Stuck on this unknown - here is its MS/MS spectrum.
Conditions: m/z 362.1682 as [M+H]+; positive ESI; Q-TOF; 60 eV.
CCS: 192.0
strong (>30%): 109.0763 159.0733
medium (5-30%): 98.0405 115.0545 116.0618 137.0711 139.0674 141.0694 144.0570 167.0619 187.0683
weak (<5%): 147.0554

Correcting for [M+H]+, the parent compound comes out at 362.1682 - 1.0073 = 361.1609 Da.
Formula: C19H21F2N3O2, +2.0 ppm, RDBE 10 (one of 66 candidates at 10 ppm).
With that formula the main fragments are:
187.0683 C8H9F2N2O+, loss of C11H13NO
159.0733 C7H9F2N2+, loss of C12H13NO2
137.0711 C7H9N2O+, loss of C12H13F2NO
115.0545 C9H7+, loss of C10H15F2N3O2
109.0763 C6H9N2+, loss of C13H13F2NO2
Q: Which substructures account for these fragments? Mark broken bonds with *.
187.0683 *C(=O)Cc1c(C)nn(C(F)F)c1C
159.0733 *Cc1c(C)nn(C(F)F)c1C
137.0711 *C(=O)Cc1c(C)nn(*)c1C
109.0763 *Cc1c(C)nn(*)c1C
Identified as Cc1nn(C(F)F)c(C)c1CC(=O)N1CC=C(c2ccc(O)cc2)CC1 (molecular formula C19H21F2N3O2).
